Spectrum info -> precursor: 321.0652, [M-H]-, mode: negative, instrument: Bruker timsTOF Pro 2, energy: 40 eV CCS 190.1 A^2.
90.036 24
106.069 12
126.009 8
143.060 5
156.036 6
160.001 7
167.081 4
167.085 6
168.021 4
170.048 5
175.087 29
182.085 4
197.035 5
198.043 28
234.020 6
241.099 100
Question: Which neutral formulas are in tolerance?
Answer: C15H15ClN2O4 (+1.4 ppm), C10H18ClF3N2O2S (-1.5 ppm), C7H20Cl2N6O2S (-6.4 ppm), C6H14ClF3N8S (+6.8 ppm), C14H10N8S (-7.6 ppm); 86 CHNOPSFCl formulas within 10 ppm
Question: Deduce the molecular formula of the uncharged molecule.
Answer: C15H15ClN2O4
Question: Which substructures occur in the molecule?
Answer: carboxylic acid, amide, benzene ring, aryl chloride
Question: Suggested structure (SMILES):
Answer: c1(Cl)cc(NC(=O)c2nc(C(C)C)oc2C)cc(C(=O)O)c1
